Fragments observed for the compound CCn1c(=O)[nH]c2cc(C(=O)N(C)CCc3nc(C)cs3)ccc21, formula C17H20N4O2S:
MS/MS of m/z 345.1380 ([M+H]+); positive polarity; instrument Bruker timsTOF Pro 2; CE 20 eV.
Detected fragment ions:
- mid-size peaks: 126.0375 220.1086 345.1386
- big peaks: 189.0667
CCS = 187.1
